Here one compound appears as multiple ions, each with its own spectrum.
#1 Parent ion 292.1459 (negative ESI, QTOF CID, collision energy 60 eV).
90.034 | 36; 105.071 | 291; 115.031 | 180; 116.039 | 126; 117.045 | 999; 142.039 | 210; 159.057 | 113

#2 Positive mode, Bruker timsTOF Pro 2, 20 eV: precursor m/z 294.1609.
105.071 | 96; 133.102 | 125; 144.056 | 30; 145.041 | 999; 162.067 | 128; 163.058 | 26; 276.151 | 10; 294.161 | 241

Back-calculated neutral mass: 293.1532 from 292.1459 as [M-H]-, 293.1536 from 294.1609 as [M+H]+.
Proposed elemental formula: C18H19N3O. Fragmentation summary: from the [M-H]- precursor, 159.057 C9H7N2O-, 117.045 C7H5N2-, 116.039 C7H4N2-, 115.031 C7H3N2-, 105.071 C8H9-. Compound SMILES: Cc1ccccc1CC(C)NC(=O)c1cccc2cn[nH]c12.
